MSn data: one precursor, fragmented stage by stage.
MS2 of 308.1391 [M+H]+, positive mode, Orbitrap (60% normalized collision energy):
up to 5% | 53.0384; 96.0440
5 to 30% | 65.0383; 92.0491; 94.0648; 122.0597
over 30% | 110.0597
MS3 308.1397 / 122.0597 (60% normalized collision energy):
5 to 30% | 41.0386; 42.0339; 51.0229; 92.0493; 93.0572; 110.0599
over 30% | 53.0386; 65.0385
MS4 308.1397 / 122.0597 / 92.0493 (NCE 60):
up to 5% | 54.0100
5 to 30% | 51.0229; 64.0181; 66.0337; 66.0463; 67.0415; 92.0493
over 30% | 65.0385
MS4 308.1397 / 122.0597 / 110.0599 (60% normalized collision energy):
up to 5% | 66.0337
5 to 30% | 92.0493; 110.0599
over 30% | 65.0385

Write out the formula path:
C18H18N3O2+, minus C11H10N2O gives C7H8NO+, minus CH2O gives C6H6N+
C18H18N3O2+, minus C11H10N2O gives C7H8NO+, minus C gives C6H8NO+
Q: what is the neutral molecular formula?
C18H17N3O2
Structure, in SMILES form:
COc1ncccc1CN(C)C(=O)c1nccc2ccccc12
Record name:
N-[(2-METHOXYPYRIDIN-3-YL)METHYL]-N-METHYLISOQUINOLINE-1-CARBOXAMIDE
